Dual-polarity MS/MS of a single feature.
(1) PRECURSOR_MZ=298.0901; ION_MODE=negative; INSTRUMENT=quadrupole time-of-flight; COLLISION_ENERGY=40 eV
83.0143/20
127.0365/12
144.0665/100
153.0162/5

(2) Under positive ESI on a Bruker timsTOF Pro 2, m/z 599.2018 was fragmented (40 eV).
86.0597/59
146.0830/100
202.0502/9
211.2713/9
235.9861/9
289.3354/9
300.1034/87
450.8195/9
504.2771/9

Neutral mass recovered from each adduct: 299.0974 from 298.0901 as [M-H]-; 299.0973 from 599.2018 as [2M+H]+.
Proposed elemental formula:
C14H15F2NO4
Identify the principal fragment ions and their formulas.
from the [M-H]- precursor, 153.0162 C8H3F2O-, 144.0665 C6H10NO3-, 127.0365 C7H5F2-, 83.0143 C4H3O2-
Identify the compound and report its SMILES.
O=C(O)CC1COCCN1C(=O)Cc1ccc(F)c(F)c1
